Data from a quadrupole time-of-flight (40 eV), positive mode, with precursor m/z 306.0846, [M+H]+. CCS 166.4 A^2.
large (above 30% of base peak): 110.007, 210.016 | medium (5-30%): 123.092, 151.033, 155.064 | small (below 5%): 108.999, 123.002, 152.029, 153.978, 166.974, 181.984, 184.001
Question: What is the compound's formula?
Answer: C13H15N5S2
Question: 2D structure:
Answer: Cc1cc(C)n(CCSc2nnc(-c3cccs3)[nH]2)n1
